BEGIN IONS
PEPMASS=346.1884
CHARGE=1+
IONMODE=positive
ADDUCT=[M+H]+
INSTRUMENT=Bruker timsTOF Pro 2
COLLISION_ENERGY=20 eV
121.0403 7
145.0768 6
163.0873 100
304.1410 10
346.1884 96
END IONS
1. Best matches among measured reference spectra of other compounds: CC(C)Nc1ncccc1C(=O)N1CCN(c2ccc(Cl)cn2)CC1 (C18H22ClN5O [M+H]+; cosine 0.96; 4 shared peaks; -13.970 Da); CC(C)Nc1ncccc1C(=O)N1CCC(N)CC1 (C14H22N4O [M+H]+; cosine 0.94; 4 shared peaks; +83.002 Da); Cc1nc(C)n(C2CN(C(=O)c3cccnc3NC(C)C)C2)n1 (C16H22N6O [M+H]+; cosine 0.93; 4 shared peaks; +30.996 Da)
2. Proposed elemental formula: C17H23N5O3
3. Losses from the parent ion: C3H6 (propene) to 304.1410
4. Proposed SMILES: COC1CC(c2nc(C)no2)N(C(=O)c2cccnc2NC(C)C)C1
